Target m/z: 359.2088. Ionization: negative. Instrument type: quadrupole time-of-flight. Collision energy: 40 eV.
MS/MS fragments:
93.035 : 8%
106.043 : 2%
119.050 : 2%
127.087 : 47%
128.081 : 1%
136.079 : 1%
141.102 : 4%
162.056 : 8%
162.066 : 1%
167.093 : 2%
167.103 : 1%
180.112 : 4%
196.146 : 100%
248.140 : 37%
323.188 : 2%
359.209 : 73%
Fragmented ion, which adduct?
[M-H]-
What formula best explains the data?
C19H28N4O3
Q: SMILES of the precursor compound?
CN1CCCC1C(=O)N1CCN(C(=O)NCCc2ccc(O)cc2)CC1
